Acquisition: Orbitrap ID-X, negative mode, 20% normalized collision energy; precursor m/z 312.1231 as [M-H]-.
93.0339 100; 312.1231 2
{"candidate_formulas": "C12H28NO2PS2 (+1.5 ppm), C18H19NO4 (-3.3 ppm), C10H21ClFN5O3 (-4.2 ppm); 19 CHNOPSFCl formulas within 5 ppm", "formula": "C18H19NO4", "fragments": "93.0339 C6H5O-", "smiles": "CCOC(=O)c1cccc(NC(=O)CCOc2ccccc2)c1"}
